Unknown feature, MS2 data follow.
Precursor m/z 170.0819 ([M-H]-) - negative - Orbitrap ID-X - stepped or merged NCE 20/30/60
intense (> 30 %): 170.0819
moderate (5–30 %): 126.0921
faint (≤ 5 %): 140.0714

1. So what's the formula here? C8H13NO3
2. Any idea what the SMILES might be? O=C1CC(C(=O)O)CN1C(C)C
